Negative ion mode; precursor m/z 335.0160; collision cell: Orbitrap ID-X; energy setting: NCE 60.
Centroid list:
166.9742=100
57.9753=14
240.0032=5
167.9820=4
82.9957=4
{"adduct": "[M-H]-", "candidate_formulas": "C17H9ClN4S (-1.1 ppm), C14H12N2O4S2 (-1.7 ppm), C14H7ClF2N4O2 (+2.1 ppm), C10H15ClF2O6S (-3.9 ppm), C11H11Cl2F5N2 (+4.0 ppm); 59 CHNOPSFCl formulas within 5 ppm", "formula": "C14H12N2O4S2", "fragments": "240.0032 C9H8N2O2S2-, 166.9742 C6H3N2S2-, 57.9753 CNS-", "rdbe": "10", "groups": "ester, amide, nitrile, thioether, furan, thiophene", "smiles": "CCOC(=O)c1sc(NC(=O)c2ccco2)c(SC#N)c1C"}
